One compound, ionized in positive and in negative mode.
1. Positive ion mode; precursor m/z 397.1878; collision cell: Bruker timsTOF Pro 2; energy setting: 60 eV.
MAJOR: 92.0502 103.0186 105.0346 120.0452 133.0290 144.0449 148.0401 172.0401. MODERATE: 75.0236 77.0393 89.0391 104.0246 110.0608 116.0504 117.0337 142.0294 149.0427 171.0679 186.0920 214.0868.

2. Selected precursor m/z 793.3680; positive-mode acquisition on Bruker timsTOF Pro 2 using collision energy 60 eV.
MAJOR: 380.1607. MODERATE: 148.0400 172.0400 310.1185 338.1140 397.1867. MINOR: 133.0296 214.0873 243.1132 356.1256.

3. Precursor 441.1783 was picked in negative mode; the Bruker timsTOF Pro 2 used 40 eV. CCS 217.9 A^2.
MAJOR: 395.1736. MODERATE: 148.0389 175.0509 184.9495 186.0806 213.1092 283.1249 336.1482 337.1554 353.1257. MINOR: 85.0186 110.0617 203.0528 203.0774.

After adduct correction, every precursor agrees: 396.1805 from 397.1878 as [M+H]+; 396.1804 from 793.3680 as [2M+H]+; 396.1801 from 441.1783 as [M+HCOO]-.
1. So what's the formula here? C21H24N4O4
2. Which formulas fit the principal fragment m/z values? from the [M+HCOO]- precursor, 395.1736 C21H23N4O4-; 353.1257 C18H17N4O4-; 337.1554 C20H21N2O3-; 175.0509 C9H7N2O2-; 148.0389 C8H6NO2-
3. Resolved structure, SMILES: CC(C)c1cc(C(=O)N2CC3CN(C(=O)c4cccc(C(N)=O)c4)CC3C2)on1
4. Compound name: 3-[(3aR,6aS)-5-[3-(propan-2-yl)-1,2-oxazole-5-carbonyl]-octahydropyrrolo[3,4-c]pyrrole-2-carbonyl]benzamide
